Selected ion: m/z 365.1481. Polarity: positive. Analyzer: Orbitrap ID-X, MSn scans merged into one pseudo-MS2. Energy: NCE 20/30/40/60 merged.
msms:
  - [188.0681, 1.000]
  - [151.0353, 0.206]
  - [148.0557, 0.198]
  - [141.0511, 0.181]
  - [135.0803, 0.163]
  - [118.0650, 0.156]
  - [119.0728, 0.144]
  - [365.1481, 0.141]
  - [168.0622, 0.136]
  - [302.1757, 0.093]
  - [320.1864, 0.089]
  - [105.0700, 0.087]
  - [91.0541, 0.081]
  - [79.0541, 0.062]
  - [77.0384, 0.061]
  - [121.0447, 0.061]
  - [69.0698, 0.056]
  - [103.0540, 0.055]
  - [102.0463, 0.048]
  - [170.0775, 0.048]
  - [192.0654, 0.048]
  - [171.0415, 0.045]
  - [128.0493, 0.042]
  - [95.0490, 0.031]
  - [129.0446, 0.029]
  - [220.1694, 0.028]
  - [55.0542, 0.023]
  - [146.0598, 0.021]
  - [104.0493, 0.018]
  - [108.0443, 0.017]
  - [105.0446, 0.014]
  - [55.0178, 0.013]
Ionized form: [M+H-H2O]+. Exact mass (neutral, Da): 382.1504. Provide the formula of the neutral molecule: C19H21F3N2O3. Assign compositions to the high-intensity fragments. 188.0681 C9H9F3N+, 151.0353 C9H5F2+, 141.0511 C8H7F2+, 135.0803 C9H11O+, 118.0650 C8H8N+. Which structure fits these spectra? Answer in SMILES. COc1ccc(CCNC(=O)NCC(O)c2ccc(C(F)(F)F)cc2)cc1.
